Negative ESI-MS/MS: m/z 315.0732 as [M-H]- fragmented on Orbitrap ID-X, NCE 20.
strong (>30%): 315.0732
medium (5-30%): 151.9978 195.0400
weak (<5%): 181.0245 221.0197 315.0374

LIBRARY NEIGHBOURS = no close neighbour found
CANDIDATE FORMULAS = C17H17ClN2S (+1.2 ppm), C15H13FN4OS (+3.4 ppm), C9H15F3N4O3S (-3.9 ppm); 31 CHNOPSFCl formulas within 5 ppm
FORMULA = C15H13FN4OS
FRAGMENTS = 195.0400 C9H8FN2S-, 151.9978 C7H3FNS-
RDBE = 11
SMILES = CN(CC(=O)Nc1cccnc1)c1nc2c(F)cccc2s1
